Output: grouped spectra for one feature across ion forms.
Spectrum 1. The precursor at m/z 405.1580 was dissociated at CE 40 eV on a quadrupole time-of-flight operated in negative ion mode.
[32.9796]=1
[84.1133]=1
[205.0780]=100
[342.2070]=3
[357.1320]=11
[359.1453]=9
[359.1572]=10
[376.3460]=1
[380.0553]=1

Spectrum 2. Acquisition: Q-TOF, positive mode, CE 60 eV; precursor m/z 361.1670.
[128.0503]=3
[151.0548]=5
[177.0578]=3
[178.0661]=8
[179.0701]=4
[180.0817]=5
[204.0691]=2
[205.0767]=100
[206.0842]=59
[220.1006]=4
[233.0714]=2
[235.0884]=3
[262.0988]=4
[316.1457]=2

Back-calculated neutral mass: 360.1598 from 405.1580 as [M+HCOO]-, 360.1597 from 361.1670 as [M+H]+.
Formula: C21H20N4O2
Fragments: from the [M+HCOO]- precursor, 205.0780 C14H9N2-
Smiles: NC(=O)C1CCN(C(=O)c2cc(-c3ccncc3)nc3ccccc23)CC1
Name: 1-[2-(pyridin-4-yl)quinoline-4-carbonyl]piperidine-4-carboxamide
